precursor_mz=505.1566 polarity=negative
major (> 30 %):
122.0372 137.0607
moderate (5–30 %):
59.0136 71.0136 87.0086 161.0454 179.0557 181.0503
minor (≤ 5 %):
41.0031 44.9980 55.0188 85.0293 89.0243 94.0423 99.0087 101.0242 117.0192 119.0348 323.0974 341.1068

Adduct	[M-H]-
Candidate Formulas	C21H30O14 (+0.6 ppm), C32H27O4P (-1.6 ppm), C17H30Cl2F6N4O2 (-2.2 ppm); 216 CHNOPSFCl formulas within 5 ppm
Formula	C21H30O14
Precursor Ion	C21H29O14-
Fragments	181.0503 C9H9O4-, 137.0607 C8H9O2-, 122.0372 C7H6O2-
Smiles	COc1cc(O)cc(C)c1C(=O)OC1C(CO)OC(OC2C(O)C(O)C(O)C(O)C2O)C(O)C1O
Instrument	Orbitrap ID-X, MSn scans merged into one pseudo-MS2
Collision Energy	stepped or merged NCE 20/30/40/60
